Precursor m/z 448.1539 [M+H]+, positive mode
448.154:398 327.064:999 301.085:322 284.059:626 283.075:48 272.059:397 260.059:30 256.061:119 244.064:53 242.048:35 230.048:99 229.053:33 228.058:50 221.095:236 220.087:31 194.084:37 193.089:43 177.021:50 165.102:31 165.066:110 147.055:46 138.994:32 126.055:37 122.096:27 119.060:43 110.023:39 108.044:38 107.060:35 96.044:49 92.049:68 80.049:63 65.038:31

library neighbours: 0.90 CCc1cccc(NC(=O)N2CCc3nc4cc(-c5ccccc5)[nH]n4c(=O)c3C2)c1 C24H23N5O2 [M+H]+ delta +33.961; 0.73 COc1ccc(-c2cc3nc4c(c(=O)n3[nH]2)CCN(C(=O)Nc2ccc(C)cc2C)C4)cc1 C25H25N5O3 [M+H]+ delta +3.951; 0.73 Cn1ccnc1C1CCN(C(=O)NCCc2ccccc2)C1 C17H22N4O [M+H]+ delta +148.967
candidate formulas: C17H27ClF4N3O2P (+0.2 ppm), C24H22ClN5O2 (+0.9 ppm), C14H19F6N7O3 (+2.8 ppm), C14H28ClFN5O6P (+3.7 ppm); 106 CHNOPSFCl formulas within 5 ppm
formula: C24H22ClN5O2
precursor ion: C24H23ClN5O2+
fragments: 327.064 C16H12ClN4O2+, 301.085 C15H14ClN4O+, 284.059 C15H11ClN3O+, 272.059 C14H11ClN3O+, 244.064 C13H11ClN3+, 230.048 C12H9ClN3+, 147.055 C8H7N2O+, 92.049 C6H6N+
smiles: CCc1ccc(NC(=O)N2CCc3nc4cc(-c5ccccc5Cl)[nH]n4c(=O)c3C2)cc1
instrument: Orbitrap ID-X
collision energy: NCE 20/30/60 merged
